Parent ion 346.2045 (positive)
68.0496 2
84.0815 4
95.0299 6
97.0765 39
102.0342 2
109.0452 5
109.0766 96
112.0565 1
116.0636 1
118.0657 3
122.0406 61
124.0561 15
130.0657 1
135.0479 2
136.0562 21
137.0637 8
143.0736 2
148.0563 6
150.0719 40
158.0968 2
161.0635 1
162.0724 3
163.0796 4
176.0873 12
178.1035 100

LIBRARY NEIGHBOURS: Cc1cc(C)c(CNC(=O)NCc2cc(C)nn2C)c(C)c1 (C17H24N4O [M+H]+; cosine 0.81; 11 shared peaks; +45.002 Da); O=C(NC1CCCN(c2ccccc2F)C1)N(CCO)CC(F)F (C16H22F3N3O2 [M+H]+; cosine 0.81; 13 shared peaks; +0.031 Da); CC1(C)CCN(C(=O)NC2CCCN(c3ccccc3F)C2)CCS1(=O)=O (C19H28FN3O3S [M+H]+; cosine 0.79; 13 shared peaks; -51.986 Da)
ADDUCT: [M+H]+
CANDIDATE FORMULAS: C18H24FN5O (+2.1 ppm), C18H32FNS2 (+3.5 ppm), C12H26F3N5O3 (-4.5 ppm), C20H27NO4 (+9.3 ppm); 27 CHNOPSFCl formulas within 10 ppm
FORMULA: C18H24FN5O
FRAGMENTS: 178.1035 C11H13FN+, 122.0406 C7H5FN+, 109.0766 C6H9N2+
DIAGNOSTIC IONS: 109.0452 = fluorobenzyl
RDBE: 9
GROUPS: aniline nitrogen, urea, benzene ring, piperidine, pyrazole, aryl fluoride
SMILES: c1(C)[nH]nc(C)c1CNC(=O)NC1CCCN(c2ccccc2F)C1
INSTRUMENT: Bruker timsTOF Pro 2
COLLISION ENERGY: 60 eV
CCS: 181.2
